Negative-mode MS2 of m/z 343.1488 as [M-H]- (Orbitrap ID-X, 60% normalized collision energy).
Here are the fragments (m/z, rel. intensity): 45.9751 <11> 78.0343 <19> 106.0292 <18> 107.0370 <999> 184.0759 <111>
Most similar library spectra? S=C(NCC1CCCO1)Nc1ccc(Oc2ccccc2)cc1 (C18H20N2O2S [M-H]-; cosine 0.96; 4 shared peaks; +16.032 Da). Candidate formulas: C17H18F2N6 (-0.1 ppm), C19H24N2O2S (+0.7 ppm), C9H25FN8OS2 (-4.7 ppm), C18H29ClO2S (-4.7 ppm); 31 CHNOPSFCl formulas within 5 ppm. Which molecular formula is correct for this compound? C19H24N2O2S. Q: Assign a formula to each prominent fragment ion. 107.0370 C6H5NO-. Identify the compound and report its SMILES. CC(C)OCCCNC(=S)Nc1ccc(Oc2ccccc2)cc1.
